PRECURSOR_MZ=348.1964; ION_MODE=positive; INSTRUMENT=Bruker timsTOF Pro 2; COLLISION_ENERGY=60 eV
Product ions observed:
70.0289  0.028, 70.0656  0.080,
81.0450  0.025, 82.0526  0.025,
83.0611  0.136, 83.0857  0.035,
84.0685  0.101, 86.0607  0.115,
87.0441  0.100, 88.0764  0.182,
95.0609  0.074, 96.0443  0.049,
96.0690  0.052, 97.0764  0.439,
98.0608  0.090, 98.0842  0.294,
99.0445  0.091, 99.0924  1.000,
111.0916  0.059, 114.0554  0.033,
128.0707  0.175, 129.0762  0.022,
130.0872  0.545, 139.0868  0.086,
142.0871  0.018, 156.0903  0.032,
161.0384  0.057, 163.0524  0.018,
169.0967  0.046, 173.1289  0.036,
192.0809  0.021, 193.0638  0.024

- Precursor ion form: [M+H]+
- Candidate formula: C15H29N3O4S
- Which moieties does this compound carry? ester; methoxy; tertiary amine; sulfonamide; piperazine
- Structure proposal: COC(=O)CCN1CCN(S(=O)(=O)N(C)C2CCCCC2)CC1
- What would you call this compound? methyl 3-{4-[cyclohexyl(methyl)sulfamoyl]piperazin-1-yl}propanoate
